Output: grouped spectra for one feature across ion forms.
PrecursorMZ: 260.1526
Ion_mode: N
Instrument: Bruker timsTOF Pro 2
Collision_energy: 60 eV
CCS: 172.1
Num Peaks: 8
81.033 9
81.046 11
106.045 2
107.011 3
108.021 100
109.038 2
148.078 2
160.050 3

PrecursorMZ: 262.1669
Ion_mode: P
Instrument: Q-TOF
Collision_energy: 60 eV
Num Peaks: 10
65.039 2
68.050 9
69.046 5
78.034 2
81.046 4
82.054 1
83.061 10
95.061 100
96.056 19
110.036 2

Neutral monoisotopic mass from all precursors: 261.1599 from 260.1526 as [M-H]-; 261.1596 from 262.1669 as [M+H]+.
{"formula": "C13H19N5O", "fragments": "from the [M-H]- precursor, 108.021 C4H2N3O-, 107.011 C4HN3O-, 81.046 C4H5N2-", "smiles": "Cc1cnn(CC(=O)Nc2cnn(C(C)(C)C)c2)c1"}
